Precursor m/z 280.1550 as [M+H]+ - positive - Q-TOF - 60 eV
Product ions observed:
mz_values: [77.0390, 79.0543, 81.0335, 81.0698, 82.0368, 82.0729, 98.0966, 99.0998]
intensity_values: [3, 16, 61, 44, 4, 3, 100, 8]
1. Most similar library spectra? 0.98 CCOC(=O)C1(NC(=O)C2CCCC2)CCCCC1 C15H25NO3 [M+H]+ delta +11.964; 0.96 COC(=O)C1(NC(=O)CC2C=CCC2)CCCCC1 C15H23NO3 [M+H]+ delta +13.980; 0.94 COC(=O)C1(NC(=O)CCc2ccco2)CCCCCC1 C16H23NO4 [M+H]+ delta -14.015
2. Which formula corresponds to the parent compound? C15H21NO4
3. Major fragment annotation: 98.0966 C6H12N+; 81.0698 C6H9+; 81.0335 C5H5O+; 79.0543 C6H7+
4. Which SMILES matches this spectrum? COC(=O)C1(NC(=O)CCc2ccco2)CCCCC1
5. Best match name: methyl 1-[3-(furan-2-yl)propanamido]cyclohexane-1-carboxylate
